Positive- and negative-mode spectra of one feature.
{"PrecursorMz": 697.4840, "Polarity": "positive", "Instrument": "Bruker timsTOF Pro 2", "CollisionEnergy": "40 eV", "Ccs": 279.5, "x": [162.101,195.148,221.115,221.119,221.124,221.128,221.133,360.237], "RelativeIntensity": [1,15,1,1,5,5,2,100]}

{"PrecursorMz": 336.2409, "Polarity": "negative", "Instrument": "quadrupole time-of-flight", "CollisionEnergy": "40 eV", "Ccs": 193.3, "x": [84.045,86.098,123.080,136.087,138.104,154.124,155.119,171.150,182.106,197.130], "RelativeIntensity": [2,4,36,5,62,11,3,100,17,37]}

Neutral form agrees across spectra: 337.2474 from 697.4840 as [2M+Na]+, 337.2482 from 336.2409 as [M-H]-.
Formula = C17H31N5O2
Fragments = from the [M-H]- precursor, 197.130 C10H17N2O2-, 171.150 C9H19N2O-, 154.124 C9H16NO-, 138.104 C7H12N3-, 123.080 C8H11O-
Smiles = CC(C)(NC(=O)Nc1cc(CCC)nn1C)C(=O)NCC(C)(C)C
Name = N-(2,2-dimethylpropyl)-2-methyl-2-{[(1-methyl-3-propyl-1H-pyrazol-5-yl)carbamoyl]amino}propanamide
